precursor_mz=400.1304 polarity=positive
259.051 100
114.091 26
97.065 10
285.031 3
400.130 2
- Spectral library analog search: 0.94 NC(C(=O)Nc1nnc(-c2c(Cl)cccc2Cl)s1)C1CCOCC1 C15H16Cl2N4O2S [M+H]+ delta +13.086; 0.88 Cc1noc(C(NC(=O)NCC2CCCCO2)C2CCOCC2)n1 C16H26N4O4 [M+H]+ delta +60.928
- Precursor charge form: [M+H]+
- Exact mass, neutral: 399.1228
- Formulas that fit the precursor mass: C24H13N7 (-0.3 ppm), C18H20F3N3O2S (+0.7 ppm), C14H24Cl2FN5O3 (-2.3 ppm), C10H25ClF2N5O5P (-4.7 ppm); 76 CHNOPSFCl formulas within 5 ppm
- Based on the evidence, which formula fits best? C18H20F3N3O2S
- Which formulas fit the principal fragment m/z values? 259.051 C11H10F3N2S+, 114.091 C6H12NO+, 97.065 C6H9O+
- Assigned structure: NC(C(=O)Nc1ncc(Cc2ccc(C(F)(F)F)cc2)s1)C1CCOCC1
- Instrument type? Orbitrap ID-X
- CE: 30% (normalized)
